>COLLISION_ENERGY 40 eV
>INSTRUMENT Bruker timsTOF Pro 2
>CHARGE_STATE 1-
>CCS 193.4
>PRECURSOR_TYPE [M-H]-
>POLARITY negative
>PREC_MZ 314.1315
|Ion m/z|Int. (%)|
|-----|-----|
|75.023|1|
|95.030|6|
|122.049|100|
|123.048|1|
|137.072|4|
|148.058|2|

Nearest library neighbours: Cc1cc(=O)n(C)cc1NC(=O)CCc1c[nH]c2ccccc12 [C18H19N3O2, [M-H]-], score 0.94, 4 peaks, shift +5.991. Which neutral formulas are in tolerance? C19H22ClNO (-0.7 ppm), C17H18FN3O2 (+1.5 ppm), C10H26N3O4PS (+1.9 ppm), C12H19ClFN7 (+4.2 ppm); 33 CHNOPSFCl formulas within 10 ppm. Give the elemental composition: C17H18FN3O2. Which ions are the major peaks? 137.072 C7H9N2O-, 122.049 C6H6N2O-, 95.030 C6H4F-. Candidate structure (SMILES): COc1ccc(NC(=O)NC2CC2c2cccc(F)c2)c(C)n1.
